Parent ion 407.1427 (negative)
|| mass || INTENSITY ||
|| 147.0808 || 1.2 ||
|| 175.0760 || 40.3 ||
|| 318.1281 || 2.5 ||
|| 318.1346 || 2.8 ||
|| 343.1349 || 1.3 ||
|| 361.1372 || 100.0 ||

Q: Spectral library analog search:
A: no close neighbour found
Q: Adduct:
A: [M+HCOO]-
Q: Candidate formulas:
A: C19H20F2N2O3 (+0.8 ppm), C9H18F4N8O3 (+1.9 ppm), C12H17F3N8O2 (+5.1 ppm), C12H26O12 (+5.7 ppm); 89 CHNOPSFCl formulas within 10 ppm
Q: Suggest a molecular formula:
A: C19H20F2N2O3
Q: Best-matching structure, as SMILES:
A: c1c(C)c(C)cc2c1CC(C(=O)NCc1ccnc(OCC(F)F)c1)O2
Q: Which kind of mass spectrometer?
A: Bruker timsTOF Pro 2
Q: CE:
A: 20 eV
Q: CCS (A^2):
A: 205.2
